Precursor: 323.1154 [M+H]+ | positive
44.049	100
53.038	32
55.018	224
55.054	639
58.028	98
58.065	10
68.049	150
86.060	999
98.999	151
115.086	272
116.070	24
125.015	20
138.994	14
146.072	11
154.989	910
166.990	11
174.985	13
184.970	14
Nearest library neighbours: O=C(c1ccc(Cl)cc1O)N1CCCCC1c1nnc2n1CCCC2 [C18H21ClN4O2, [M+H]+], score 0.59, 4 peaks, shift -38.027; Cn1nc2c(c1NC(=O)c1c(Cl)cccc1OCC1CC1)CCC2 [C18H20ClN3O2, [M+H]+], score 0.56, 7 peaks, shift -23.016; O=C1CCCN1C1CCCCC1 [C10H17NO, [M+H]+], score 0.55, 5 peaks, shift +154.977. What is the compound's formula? C16H19ClN2O3. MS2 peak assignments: 154.989 C7H4ClO2+; 115.086 C5H11N2O+; 86.060 C4H8NO+; 55.054 C4H7+; 55.018 C3H3O+. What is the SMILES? CNC(=O)C1CN(C(=O)c2c(Cl)cccc2OCC2CC2)C1. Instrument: Orbitrap ID-X. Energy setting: 60% (normalized).
